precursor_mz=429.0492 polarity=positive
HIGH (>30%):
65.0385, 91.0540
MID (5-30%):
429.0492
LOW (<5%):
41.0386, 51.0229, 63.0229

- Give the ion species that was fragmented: [M+H]+
- Provide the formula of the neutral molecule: C21H17ClN2O2S2
- Which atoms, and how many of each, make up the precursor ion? C21H18ClN2O2S2+
- Key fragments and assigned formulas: 91.0540 C7H7+
- Marker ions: 91.0540 = benzyl/tropylium
- Does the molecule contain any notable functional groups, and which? ketone; thioether; benzene ring; pyrimidine; aryl chloride
- Proposed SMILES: c1(=O)c2c(nc(SCC(=O)c3ccc(Cl)cc3)n1Cc1ccccc1)CCS2
- MS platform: Orbitrap ID-X, MSn scans merged into one pseudo-MS2
- Energy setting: NCE 20/30/40/60 merged
